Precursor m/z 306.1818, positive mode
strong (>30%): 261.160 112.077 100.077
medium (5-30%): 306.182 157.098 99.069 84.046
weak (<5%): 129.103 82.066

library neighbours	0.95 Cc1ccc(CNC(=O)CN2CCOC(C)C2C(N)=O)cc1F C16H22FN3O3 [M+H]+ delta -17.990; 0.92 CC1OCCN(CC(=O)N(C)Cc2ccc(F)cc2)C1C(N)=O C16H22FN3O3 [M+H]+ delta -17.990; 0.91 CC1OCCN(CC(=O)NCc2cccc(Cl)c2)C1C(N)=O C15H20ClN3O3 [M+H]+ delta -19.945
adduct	[M+H]+
neutral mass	305.1739
candidate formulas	C16H23N3O3 (+1.9 ppm), C14H25F2N3S (+2.6 ppm), C16H26ClF2N (+7.7 ppm), C13H27N3O3S (-9.1 ppm); 16 CHNOPSFCl formulas within 10 ppm
formula	C16H23N3O3
diagnostic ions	100.077 = methylene-morpholinium
smiles	CCc1cccc(NC(=O)CN2CCOC(C)C2C(N)=O)c1
instrument	Bruker timsTOF Pro 2
collision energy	20/40/60 eV combined
ccs	174.8
